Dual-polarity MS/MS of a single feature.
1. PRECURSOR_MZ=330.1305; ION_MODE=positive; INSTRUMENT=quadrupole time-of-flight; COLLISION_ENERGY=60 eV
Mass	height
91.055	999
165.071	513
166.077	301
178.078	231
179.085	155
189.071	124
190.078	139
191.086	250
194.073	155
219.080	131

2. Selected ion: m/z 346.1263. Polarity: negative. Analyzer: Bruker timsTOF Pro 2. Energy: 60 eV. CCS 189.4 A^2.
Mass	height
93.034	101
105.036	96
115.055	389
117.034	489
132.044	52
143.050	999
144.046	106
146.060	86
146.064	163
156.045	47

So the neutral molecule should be 347.1338 from 330.1305 as [M+H-H2O]+, 347.1336 from 346.1263 as [M-H]-.
formula: C19H19F2NO3
fragments: from the [M-H]- precursor, 146.064 C6H9FNO2-; 144.046 C9H6NO-; 143.050 C10H7O-; 117.034 C8H5O-; 115.055 C9H7-
smiles: O=C(NCc1cccc(CO)c1)C1Cc2ccccc2OC1C(F)F
